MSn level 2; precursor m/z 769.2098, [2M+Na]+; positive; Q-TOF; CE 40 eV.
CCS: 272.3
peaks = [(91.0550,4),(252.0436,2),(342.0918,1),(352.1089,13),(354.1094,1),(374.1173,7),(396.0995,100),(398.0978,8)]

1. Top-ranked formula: C18H19N3O4S
2. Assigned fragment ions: 352.1089 C17H19N3NaO2S+; 91.0550 C7H7+
3. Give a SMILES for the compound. COCCN(Cc1ccccc1)C(=O)Cn1nc(-c2cccs2)oc1=O
